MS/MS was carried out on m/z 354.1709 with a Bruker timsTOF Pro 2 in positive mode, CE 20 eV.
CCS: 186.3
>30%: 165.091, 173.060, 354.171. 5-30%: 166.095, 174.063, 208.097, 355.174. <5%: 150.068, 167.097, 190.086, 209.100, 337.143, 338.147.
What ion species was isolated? [M+H]+. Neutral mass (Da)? 353.1627. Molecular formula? C21H23NO4. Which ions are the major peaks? 337.143 C21H21O4+, 208.097 C11H14NO3+, 173.060 C11H9O2+, 165.091 C10H13O2+, 150.068 C9H10O2+. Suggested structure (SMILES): c1(C(=O)NCCc2ccc(OC)c(OC)c2)oc2ccc(C)cc2c1C.
